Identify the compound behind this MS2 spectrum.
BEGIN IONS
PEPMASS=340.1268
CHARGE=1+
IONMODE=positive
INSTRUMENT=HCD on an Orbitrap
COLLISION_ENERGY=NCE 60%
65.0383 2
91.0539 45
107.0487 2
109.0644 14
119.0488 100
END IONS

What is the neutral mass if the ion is [M+H]+? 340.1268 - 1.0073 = 339.1195 Da.
We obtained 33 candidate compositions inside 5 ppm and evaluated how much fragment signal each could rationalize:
C16H16F3N3O2 +0.2 ppm, 100%
C14H13N9O2 +0.9 ppm, 100%
C14H21N5OS2 +2.3 ppm, 100%
C11H14FN9O3 -2.5 ppm, 100%
C13H17N5O6 +4.8 ppm, 100%
C14H13N9O2 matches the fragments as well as C16H16F3N3O2; still, the formula is C16H16F3N3O2 (+0.2 ppm, RDBE 9).
Product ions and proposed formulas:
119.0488 C8H7O+, loss of C8H10F3N3O
91.0539 C7H7+, loss of C9H10F3N3O2
The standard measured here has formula C16H16F3N3O2 and structure Cc1ccccc1C(=O)N1CCCC(c2nnc(C(F)(F)F)o2)C1.
